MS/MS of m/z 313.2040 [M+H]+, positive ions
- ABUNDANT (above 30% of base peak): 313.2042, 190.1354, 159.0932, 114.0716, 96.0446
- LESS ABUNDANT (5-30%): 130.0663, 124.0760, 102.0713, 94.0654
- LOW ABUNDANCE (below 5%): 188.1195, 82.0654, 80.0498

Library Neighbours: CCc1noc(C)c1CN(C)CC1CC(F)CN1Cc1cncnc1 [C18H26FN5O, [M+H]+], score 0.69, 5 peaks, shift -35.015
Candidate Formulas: C8H25FN10S (-0.4 ppm), C15H25FN4O2 (+1.8 ppm), C18H32S2 (+7.0 ppm); 18 CHNOPSFCl formulas within 10 ppm
Formula: C15H25FN4O2
Groups: amide, tertiary amine, pyrrolidine
Smiles: CCc1noc(C)c1CN(C)CC1CC(F)CN1CC(N)=O
Instrument: Bruker timsTOF Pro 2
Collision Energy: 20/40/60 eV combined
Ccs: 166.1
